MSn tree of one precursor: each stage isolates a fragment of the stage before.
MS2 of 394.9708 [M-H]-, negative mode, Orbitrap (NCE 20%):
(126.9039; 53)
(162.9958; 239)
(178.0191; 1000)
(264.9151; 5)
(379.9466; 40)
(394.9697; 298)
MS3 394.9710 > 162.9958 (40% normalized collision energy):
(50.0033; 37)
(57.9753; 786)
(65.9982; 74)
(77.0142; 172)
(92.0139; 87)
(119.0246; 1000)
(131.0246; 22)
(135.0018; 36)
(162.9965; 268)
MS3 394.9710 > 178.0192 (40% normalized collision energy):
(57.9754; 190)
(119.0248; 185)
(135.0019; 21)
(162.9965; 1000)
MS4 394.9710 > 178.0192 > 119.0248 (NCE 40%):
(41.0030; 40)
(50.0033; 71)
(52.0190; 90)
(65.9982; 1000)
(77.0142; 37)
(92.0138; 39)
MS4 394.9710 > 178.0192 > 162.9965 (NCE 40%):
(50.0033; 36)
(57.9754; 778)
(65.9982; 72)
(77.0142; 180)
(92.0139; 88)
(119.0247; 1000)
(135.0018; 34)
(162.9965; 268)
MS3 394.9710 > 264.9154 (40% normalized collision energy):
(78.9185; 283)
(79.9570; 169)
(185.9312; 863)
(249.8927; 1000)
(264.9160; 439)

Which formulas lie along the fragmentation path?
C15H12IN2OS- -(C7H6I)-> C8H6N2OS- -(CH3)-> C7H3N2OS-
Which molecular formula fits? C15H13IN2OS. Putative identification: 2-{[(3-IODOPHENYL)METHYL]SULFANYL}-5-METHOXY-1H-1,3-BENZODIAZOLE. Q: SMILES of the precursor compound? c1(SCc2cccc(I)c2)nc2ccc(OC)cc2[nH]1.
